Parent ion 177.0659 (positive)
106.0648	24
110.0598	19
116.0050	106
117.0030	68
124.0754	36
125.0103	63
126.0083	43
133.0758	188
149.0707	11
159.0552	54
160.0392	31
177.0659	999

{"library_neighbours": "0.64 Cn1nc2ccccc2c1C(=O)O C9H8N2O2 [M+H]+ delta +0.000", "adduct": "[M+H]+", "formula": "C9H8N2O2", "smiles": "Cc1cccn2ncc(C(=O)O)c12", "instrument": "Orbitrap ID-X", "collision_energy": "NCE 20"}
